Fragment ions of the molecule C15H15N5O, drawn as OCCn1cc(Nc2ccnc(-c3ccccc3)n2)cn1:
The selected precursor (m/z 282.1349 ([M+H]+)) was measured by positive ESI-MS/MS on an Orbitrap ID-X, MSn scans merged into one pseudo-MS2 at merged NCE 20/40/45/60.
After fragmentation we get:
           n     m/z (Th)    INTENSITY
           1     282.1350        100.0
           2     238.1088         26.4
           3     211.0979          4.5
           4     184.0870         29.3
           5     179.0927         46.4
           6     172.0870          4.2
           7     155.0603         10.4
           8     152.0817          2.6
           9     135.0665         28.3
          10     128.0494          2.6
          11     125.0708          2.3
          12     108.0555         12.1
          13     104.0493         20.3
          14      95.0491          7.9
          15      94.0399          2.3
          16      81.0446          7.9
          17      80.0493          2.9
          18      77.0385          2.3
          19      54.0338          6.2
          20      51.0229          6.5
